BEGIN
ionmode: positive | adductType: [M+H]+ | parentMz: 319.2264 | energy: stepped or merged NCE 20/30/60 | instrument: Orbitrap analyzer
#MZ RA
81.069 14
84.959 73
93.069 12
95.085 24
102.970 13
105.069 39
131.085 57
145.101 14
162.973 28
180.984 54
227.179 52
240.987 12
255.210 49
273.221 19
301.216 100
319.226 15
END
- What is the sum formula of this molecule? C20H30O3
- Pathway, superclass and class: Terpenoids > Diterpenoids
- Best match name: Tripterifordin
- What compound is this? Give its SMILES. CC1(O)CC23CCC4C5(C)CCCC4(COC5=O)C2CCC1C3
